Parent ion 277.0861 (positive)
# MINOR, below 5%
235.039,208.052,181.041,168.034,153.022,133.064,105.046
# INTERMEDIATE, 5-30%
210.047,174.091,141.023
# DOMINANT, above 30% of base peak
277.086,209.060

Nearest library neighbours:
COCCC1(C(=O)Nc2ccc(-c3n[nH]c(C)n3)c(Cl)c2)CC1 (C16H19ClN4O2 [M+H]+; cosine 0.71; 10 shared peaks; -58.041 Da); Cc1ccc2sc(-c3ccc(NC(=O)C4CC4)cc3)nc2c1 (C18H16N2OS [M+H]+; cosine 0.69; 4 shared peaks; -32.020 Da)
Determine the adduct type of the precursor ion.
[M+H]+
Monoisotopic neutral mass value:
276.0778
Elemental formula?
C13H13ClN4O
Proposed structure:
Cc1nc(-c2ccc(NC(=O)C3CC3)cc2Cl)n[nH]1
MS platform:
Bruker timsTOF Pro 2
Which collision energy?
20/40/60 eV combined
Collision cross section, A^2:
166.8
